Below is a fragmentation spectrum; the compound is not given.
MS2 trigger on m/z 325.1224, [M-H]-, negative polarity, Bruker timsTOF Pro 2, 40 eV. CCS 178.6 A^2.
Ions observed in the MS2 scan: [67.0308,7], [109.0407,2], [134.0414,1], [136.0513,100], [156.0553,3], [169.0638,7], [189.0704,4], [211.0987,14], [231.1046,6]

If [M-H]- is correct, the neutral compound is 325.1224 + 1.0073 = 326.1297 Da.
55 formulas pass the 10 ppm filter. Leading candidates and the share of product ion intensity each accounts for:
C15H22N2O4S -1.1 ppm, 100%
C16H15FN6O +1.7 ppm, 100%
C13H16F2N6O2 -1.9 ppm, 100%
C13H27O5PS -6.1 ppm, 100%
Tie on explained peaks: C16H15FN6O vs C15H22N2O4S. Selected C16H15FN6O at +1.7 ppm, RDBE 12.
The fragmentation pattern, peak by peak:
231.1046 C12H12FN4-, loss of C4H2N2O
211.0987 C12H11N4-, loss of C4H3FN2O
156.0553 C9H6N3-, loss of C7H8FN3O
136.0513 C6H6N3O-, loss of C10H8FN3
This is 3-{3-[(2-fluorophenyl)methyl]-5H,6H,7H,8H-[1,2,4]triazolo[4,3-a]pyrazine-7-carbonyl}-1H-pyrazole (C16H15FN6O): O=C(c1cc[nH]n1)N1CCn2c(Cc3ccccc3F)nnc2C1
